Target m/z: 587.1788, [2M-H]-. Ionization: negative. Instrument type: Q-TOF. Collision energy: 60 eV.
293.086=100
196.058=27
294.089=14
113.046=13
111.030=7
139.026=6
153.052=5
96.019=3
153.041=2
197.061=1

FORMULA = C13H12F2N4O2
FRAGMENTS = 293.086 C13H11F2N4O2-, 196.058 C10H8F2NO-, 153.052 C9H7F2-, 139.026 C4H3N4O2-, 113.046 C3H5N4O-, 111.030 C3H3N4O-, 96.019 C3H2N3O-
SMILES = O=C(NCc1n[nH]c(=O)[nH]1)C1CC1c1ccc(F)c(F)c1
